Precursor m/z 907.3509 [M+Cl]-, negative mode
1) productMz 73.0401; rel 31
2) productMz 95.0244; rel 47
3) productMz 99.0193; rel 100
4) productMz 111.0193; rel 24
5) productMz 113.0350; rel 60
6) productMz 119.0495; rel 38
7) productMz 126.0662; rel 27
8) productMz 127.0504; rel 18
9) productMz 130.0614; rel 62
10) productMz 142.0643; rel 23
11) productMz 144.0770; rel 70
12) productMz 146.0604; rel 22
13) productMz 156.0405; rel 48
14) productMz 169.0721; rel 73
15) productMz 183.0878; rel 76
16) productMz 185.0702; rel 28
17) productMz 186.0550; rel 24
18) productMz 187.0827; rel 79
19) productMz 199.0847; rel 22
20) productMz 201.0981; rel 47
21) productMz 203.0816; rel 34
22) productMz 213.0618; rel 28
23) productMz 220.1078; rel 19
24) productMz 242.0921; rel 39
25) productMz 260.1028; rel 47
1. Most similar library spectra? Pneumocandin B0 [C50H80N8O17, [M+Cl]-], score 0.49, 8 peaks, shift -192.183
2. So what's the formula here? C42H52N10O11
3. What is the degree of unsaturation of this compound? 22
4. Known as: Leucokinin VIII
5. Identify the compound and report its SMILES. CC(NC(=O)CN)C(=O)NC(CO)C(=O)NC(Cc1ccccc1)C(=O)NC(Cc1ccc(O)cc1)C(=O)NC(CO)C(=O)NC(Cc1c[nH]c2ccccc12)C(=O)NCC(N)=O
6. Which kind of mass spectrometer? Orbitrap ID-X
7. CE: NCE 60%
